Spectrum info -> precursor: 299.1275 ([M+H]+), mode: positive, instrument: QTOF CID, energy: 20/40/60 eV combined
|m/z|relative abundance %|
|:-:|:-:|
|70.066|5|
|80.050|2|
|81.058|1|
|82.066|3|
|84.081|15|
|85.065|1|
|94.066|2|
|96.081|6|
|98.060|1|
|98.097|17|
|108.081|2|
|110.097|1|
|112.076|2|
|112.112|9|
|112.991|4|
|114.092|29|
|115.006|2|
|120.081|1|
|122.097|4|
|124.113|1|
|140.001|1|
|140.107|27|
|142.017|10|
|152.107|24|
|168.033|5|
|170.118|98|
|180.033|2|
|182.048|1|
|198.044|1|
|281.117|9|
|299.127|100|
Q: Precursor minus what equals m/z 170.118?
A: C4H4ClN3
Q: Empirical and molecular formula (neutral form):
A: C13H19ClN4O2
Q: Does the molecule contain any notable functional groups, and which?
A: alcohol, tertiary amine, aniline nitrogen, morpholine, pyrrolidine, pyrimidine, aryl chloride
Q: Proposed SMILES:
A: OCC1(CNc2ncc(Cl)cn2)COCC2CCCN21
